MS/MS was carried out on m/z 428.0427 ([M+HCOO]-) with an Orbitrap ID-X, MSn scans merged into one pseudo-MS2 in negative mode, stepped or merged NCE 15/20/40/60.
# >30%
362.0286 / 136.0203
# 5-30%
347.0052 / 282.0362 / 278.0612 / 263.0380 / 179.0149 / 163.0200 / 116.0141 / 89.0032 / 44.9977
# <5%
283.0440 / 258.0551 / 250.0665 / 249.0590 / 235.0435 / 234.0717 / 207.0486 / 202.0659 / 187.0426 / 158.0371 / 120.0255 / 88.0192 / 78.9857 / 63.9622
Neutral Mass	383.0439
Precursor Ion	C18H13F3NO6S-
Fragments	282.0362 C16H6F2NO2-; 163.0200 C9H4FO2-; 136.0203 C7H3FNO-; 116.0141 C7H2NO-; 89.0032 C6HO-; 78.9857 CH3O2S-; 63.9622 O2S-
Formula	C17H12F3NO4S
Rdbe	11
Class	Organooxygen compounds / Ethers
Groups	sulfone, alcohol, nitrile, benzene ring, aryl fluoride
Smiles	C1(F)(F)Cc2c(Oc3cc(F)cc(C#N)c3)ccc(S(C)(=O)=O)c2C1O
